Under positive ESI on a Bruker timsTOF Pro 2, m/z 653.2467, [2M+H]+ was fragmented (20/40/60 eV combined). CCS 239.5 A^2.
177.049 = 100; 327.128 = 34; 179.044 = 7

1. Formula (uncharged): C17H18N4OS
2. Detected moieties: amide; secondary amine; benzene ring; thiophene; pyrazole
3. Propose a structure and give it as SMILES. Cn1cc(CNCc2cccc(C(N)=O)c2)c(-c2cccs2)n1
